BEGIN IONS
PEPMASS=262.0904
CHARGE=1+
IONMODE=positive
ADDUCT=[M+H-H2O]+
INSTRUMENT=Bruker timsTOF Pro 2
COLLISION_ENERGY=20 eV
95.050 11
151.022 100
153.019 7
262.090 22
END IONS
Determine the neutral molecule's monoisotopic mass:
279.0929
Neutral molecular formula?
C14H17NO3S
Fragment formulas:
151.022 C8H7OS+; 95.050 C6H7O+
What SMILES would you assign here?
O=C(NC1CCCC1C(=O)O)c1cc2c(s1)CCC2
